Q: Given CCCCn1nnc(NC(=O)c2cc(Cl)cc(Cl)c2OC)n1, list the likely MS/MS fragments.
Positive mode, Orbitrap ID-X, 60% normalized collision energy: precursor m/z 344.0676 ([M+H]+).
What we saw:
ProductMz: 202.9661 205.9533 139.0054 187.9427 172.9667 146.9760 174.9712 57.0695 129.0098 158.9760
I: 1.00 0.34 0.08 0.05 0.05 0.05 0.04 0.04 0.03 0.02
ion: [C8H5Cl2O2+] - - [C7H2Cl2O2+] - [C6H5Cl2+] [C7H5Cl2O+] [C4H9+] - [C7H5Cl2+]
